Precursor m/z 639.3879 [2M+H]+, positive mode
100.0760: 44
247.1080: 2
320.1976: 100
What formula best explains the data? C17H25N3O3. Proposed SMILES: CCN(CC)C(=O)c1cccc(NC(=O)CN2CCOCC2)c1. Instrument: Bruker timsTOF Pro 2. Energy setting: stepped 20/40/60 eV. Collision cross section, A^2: 253.2.
